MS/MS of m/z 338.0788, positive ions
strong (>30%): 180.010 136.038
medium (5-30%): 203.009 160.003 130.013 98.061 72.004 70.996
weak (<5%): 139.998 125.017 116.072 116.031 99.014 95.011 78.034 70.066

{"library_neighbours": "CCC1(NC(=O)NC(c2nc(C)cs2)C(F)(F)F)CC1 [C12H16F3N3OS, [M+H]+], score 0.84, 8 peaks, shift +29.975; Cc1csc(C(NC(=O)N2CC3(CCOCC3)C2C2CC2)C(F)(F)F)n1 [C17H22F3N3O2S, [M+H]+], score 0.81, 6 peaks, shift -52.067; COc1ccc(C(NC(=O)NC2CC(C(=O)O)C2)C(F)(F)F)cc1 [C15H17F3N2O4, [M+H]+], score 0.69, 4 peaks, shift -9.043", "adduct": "[M+H]+", "neutral_mass": "337.0708", "formula": "C12H14F3N3O3S", "fragments": "98.061 C5H8NO+, 70.066 C4H8N+", "diagnostic_ions": "70.066 = pyrrolinium (proline/pyrrolidine immonium)", "groups": "carboxylic acid, urea, pyrrolidine, thiazole, trifluoromethyl", "smiles": "C(F)(F)(F)C(NC(=O)N1CCC(C(=O)O)C1)c1nc(C)cs1", "instrument": "Bruker timsTOF Pro 2", "collision_energy": "60 eV", "ccs": "166.6"}
